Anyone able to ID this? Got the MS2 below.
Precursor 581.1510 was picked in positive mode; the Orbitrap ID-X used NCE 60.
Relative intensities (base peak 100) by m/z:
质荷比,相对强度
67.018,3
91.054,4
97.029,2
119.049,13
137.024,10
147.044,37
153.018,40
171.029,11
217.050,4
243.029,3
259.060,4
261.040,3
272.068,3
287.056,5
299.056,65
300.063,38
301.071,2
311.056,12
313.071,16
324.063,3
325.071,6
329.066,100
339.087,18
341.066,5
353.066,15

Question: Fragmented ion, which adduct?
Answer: [M+H]+
Question: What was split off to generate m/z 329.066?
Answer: C9H16O8
Question: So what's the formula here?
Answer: C26H28O15
Question: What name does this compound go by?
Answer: 2''-O-beta-D-Xylopyranosylorientin
Question: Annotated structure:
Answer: O=c1cc(-c2ccc(O)c(O)c2)oc2c(C3OC(CO)C(O)C(O)C3OC3OCC(O)C(O)C3O)c(O)cc(O)c12
Question: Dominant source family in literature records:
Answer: Ranunculaceae
